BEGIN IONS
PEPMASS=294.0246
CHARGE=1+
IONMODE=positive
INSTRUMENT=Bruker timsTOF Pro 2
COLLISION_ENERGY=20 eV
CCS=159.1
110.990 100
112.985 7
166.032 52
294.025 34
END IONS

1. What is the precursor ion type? [M+H]+
2. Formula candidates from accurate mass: C13H11NO3S2 (-2.4 ppm), C7H9Cl2N7O2 (-7.4 ppm), C10H4FN5O5 (-7.9 ppm), C9H12Cl2F3NO2 (-8.2 ppm); 56 CHNOPSFCl formulas within 10 ppm
3. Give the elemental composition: C13H11NO3S2
4. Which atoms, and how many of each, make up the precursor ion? C13H12NO3S2+
5. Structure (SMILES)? c1cscc1C(=O)Nc1sc2c(c1C(=O)O)CCC2
